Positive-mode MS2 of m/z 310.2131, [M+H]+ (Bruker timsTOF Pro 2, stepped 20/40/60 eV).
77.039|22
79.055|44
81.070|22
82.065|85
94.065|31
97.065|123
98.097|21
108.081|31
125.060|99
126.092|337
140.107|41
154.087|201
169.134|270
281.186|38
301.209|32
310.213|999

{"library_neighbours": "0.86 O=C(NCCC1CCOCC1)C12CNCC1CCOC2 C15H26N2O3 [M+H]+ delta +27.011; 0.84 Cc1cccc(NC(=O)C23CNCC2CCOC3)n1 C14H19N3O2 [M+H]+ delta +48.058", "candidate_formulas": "C9H27N9OS (-0.3 ppm), C13H28FN3O4 (-1.8 ppm), C16H27N3O3 (+1.9 ppm), C11H28ClN7O (+4.6 ppm), C11H25F2N7O (-9.8 ppm); 15 CHNOPSFCl formulas within 10 ppm", "formula": "C16H27N3O3", "smiles": "CC1(C)CN(C(=O)C23CNCC2CCOC3)CC2(CNC2)O1"}
